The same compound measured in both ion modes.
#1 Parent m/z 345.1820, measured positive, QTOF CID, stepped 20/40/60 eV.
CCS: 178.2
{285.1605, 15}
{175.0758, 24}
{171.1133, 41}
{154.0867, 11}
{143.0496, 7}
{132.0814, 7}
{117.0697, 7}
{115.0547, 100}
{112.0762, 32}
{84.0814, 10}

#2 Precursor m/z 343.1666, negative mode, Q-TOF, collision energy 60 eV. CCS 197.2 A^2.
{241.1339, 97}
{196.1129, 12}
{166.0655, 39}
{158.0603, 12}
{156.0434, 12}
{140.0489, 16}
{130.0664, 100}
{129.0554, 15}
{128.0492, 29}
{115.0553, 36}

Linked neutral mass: 344.1747 from 345.1820 as [M+H]+; 344.1739 from 343.1666 as [M-H]-
FORMULA: C19H24N2O4
FRAGMENTS: from the [M-H]- precursor, 241.1339 C15H17N2O-, 166.0655 C12H8N-, 130.0664 C9H8N-, 128.0492 C9H6N-, 115.0553 C9H7-
SMILES: COC(=O)C1(NC(=O)C2CCN(C(C)=O)CC2)CCc2ccccc21
